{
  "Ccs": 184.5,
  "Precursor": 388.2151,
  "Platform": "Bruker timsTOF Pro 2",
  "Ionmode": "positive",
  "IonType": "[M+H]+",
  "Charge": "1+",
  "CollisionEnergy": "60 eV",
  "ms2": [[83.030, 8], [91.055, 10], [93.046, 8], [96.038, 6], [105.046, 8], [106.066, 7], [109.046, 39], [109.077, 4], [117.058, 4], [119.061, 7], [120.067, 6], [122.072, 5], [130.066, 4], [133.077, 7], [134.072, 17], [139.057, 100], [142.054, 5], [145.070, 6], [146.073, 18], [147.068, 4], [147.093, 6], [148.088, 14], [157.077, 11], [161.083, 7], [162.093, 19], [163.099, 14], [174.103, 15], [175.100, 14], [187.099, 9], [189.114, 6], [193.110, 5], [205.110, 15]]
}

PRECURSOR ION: C20H27FN5O2+
FRAGMENTS: 139.057 C8H8FO+, 109.046 C7H6F+, 96.038 C6H5F+, 83.030 C5H4F+
FORMULA: C20H26FN5O2
RDBE: 10
SMILES: CNC(=O)c1nc(C)c(C)c(N2CCC(NCc3cc(F)cc(OC)c3)C2)n1
NAME: 4-[(3R)-3-{[(3-fluoro-5-methoxyphenyl)methyl]amino}pyrrolidin-1-yl]-N,5,6-trimethylpyrimidine-2-carboxamide
